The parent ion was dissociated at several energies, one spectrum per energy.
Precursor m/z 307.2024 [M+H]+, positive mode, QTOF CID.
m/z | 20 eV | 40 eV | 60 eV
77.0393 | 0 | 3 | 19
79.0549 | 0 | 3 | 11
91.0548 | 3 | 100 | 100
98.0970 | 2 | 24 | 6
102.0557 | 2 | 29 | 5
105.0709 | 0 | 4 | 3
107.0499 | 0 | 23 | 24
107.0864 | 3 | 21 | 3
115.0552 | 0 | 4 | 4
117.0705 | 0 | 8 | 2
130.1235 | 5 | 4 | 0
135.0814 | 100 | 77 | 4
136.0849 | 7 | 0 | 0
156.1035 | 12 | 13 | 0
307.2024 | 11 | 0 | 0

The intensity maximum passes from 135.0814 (C9H11O+) at low energy to 91.0548 (C7H7+) at high energy.
Q: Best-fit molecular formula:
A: C17H26N2O3
Q: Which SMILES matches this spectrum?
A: CCOc1ccccc1CNC(=O)N1CCCC(OC)CC1
